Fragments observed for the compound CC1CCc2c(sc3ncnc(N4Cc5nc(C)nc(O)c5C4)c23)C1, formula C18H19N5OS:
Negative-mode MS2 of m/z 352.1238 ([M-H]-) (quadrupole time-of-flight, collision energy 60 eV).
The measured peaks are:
strong (>30%): 123.0562 [C6H7N2O-] 148.0516 [C7H6N3O-]
medium (5-30%): 120.0566 [C6H6N3-] 137.0715 [C7H9N2O-] 137.0749 176.0504 176.0556 200.0308 214.0394 214.0451 [C11H8N3S-] 224.0262 242.0791 249.0194 252.0613 266.0766 268.0895
weak (<5%): 95.0606 [C5H7N2-] 198.0552 309.0886 352.1244 [C18H18N5OS-]
CCS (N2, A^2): 191.2
